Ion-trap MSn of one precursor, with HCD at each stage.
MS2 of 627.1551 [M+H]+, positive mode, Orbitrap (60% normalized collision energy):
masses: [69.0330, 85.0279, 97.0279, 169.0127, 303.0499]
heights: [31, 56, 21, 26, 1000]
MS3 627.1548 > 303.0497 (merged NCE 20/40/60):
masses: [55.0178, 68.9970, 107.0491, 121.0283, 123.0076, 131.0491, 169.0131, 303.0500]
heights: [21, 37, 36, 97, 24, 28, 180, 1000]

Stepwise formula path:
C27H31O17+ -(C12H20O10)-> C15H11O7+
1. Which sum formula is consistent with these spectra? C27H30O17
2. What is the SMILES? O=c1c(OC2OC(CO)C(O)C(O)C2O)c(-c2ccc(O)cc2)oc2c(OC3OC(CO)C(O)C(O)C3O)c(O)cc(O)c12
3. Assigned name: Linocinamarin
